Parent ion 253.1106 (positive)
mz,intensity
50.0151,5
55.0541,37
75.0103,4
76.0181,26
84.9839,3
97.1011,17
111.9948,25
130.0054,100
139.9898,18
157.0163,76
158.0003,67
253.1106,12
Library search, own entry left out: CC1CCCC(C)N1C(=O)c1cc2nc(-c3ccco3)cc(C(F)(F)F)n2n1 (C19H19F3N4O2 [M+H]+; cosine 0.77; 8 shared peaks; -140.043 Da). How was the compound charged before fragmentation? [M+H]+. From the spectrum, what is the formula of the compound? C13H17ClN2O. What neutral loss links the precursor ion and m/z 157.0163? C7H12. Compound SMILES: CC(NC(=O)c1ncccc1Cl)C1CCCC1. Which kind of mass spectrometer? Orbitrap ID-X, MSn scans merged into one pseudo-MS2. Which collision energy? stepped or merged NCE 20/30/40/60.
